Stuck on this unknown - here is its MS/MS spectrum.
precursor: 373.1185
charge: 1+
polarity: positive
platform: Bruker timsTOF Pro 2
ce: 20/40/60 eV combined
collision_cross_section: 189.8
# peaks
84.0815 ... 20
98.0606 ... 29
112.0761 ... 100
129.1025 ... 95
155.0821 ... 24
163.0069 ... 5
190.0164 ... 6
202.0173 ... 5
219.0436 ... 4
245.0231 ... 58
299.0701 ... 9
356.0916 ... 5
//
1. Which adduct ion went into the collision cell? [M+H]+
2. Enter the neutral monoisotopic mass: 372.1102
3. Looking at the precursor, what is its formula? C17H18ClN6O2+
4. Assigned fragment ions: 245.0231 C11H6ClN4O+, 129.1025 C6H13N2O+, 112.0761 C6H10NO+
5. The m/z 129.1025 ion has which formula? C6H13N2O+
6. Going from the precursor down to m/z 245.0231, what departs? C6H12N2O
7. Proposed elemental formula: C17H17ClN6O2
8. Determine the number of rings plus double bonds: 12
9. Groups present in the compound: amide; nitrile; urea; benzene ring; pyrazole; aryl chloride
10. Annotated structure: CN(C(=O)Nc1ccn(-c2ccc(Cl)cc2C#N)n1)C1CC(C(N)=O)C1
